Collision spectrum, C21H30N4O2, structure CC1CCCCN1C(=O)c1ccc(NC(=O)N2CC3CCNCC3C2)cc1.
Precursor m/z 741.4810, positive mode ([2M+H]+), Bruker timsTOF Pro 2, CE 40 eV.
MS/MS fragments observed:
> 30 %: 371.2458 [C21H31N4O2+]. 5–30 %: 245.1286 [C14H17N2O2+], 272.1402 [C15H18N3O2+]. ≤ 5 %: 127.1230 [C7H15N2+], 219.1519.
CCS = 284.4
